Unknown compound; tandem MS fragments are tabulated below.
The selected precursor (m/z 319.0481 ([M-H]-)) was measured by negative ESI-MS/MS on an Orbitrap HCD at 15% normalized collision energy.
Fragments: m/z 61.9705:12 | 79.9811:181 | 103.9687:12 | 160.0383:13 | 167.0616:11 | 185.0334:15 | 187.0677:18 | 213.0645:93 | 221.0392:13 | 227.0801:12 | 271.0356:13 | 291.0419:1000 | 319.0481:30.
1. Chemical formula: C11H11F3N4O2S
2. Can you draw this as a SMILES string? NS(=O)(=O)CCc1cn(-c2ccccc2C(F)(F)F)nn1
